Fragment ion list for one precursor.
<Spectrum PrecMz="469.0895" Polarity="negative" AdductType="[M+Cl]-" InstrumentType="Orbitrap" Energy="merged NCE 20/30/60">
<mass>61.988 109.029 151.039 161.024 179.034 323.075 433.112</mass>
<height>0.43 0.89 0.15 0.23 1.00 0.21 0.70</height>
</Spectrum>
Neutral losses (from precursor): ClH (hydrogen chloride) to 433.112. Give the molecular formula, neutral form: C21H22O10. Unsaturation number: 11. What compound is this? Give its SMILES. C(OC(=O)C=CC1(O)C=CC(=O)C=C1)C1OC(Oc2ccc(O)cc2)C(O)C(O)C1O. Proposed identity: Robustaside D.
